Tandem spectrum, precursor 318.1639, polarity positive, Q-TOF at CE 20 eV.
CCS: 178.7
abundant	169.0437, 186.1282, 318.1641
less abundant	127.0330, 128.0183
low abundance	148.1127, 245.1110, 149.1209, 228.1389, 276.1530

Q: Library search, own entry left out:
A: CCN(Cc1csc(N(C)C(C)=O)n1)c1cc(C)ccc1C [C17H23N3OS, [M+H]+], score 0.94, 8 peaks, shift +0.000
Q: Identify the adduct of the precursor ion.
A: [M+H]+
Q: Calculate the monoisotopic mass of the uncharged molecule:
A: 317.1562
Q: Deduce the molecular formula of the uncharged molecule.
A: C17H23N3OS
Q: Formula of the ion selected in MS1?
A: C17H24N3OS+
Q: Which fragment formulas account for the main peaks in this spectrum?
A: 169.0437 C7H9N2OS+, 127.0330 C5H7N2S+
Q: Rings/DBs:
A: 8
Q: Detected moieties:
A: amide, aniline nitrogen, benzene ring, thiazole
Q: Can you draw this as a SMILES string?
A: CCN(Cc1csc(N(C)C(C)=O)n1)c1cc(C)cc(C)c1
